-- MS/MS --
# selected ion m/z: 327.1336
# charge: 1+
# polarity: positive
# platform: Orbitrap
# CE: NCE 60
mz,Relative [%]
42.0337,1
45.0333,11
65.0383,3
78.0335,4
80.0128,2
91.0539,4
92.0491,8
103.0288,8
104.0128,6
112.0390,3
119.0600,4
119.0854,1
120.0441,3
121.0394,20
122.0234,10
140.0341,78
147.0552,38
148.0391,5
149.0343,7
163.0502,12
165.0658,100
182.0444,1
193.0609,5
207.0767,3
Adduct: [M+H]+
Neutral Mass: 326.1267
Precursor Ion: C18H19N2O4+
Fragments: 165.0658 C8H9N2O2+, 147.0552 C8H7N2O+, 121.0394 C6H5N2O+
Formula: C18H18N2O4
Rdbe: 11
Groups: ester, amide, methoxy, benzene ring, pyridine
Smiles: c1ccc2c(c1)OCCN(C(=O)c1cccc(C(=O)OC)n1)C2C
